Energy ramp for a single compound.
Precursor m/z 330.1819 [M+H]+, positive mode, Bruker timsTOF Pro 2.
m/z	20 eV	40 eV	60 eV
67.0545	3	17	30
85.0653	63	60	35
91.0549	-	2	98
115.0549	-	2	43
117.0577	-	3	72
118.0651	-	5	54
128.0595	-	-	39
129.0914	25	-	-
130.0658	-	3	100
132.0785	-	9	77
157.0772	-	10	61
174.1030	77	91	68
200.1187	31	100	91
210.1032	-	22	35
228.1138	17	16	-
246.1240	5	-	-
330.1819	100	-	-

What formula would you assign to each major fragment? 228.1138 C13H14N3O+, 210.1032 C13H12N3+, 200.1187 C12H14N3+, 174.1030 C10H12N3+, 157.0772 C10H9N2+, 129.0914 C7H13O2+, 91.0549 C7H7+, 85.0653 C5H9O+. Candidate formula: C18H23N3O3. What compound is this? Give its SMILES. Cc1ccccc1-c1cc(NC(=O)C(C)OCC2CCCO2)[nH]n1.
